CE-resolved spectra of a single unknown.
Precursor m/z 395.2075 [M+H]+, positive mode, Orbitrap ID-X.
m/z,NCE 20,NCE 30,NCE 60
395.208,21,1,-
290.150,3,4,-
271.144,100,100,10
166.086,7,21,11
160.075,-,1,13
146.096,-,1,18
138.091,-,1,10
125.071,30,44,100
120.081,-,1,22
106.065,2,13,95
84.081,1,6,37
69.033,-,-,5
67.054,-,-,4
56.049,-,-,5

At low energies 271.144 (C16H19N2O2+) dominates the spectrum; 125.071 (C6H9N2O+) does so at high energies.
1. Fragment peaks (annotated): 271.144 C16H19N2O2+; 166.086 C9H12NO2+; 160.075 C10H10NO+; 146.096 C10H12N+; 125.071 C6H9N2O+; 120.081 C8H10N+; 106.065 C7H8N+; 84.081 C5H10N+
2. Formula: C22H26N4O3
3. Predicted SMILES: CCc1cnc(OC2CCN(C(=O)C3CC(=O)N(c4ccccc4)C3)CC2)nc1
